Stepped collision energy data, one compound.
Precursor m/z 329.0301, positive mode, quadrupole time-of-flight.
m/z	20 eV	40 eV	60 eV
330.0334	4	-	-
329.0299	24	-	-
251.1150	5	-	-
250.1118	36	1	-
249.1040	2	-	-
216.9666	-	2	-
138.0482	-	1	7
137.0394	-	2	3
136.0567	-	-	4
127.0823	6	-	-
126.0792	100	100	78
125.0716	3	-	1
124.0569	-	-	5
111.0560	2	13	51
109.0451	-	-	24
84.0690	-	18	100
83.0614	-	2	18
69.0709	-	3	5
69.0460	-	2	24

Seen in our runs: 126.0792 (C6H10N2O+) tops the low-energy scan, 84.0690 (C4H8N2+) tops the high-energy scan.
Question: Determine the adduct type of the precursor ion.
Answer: [M+H]+
Question: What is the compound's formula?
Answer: C13H14BrFN2O2
Question: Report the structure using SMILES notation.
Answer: Cc1cc(F)cc(Br)c1OCc1nnc(C(C)C)o1
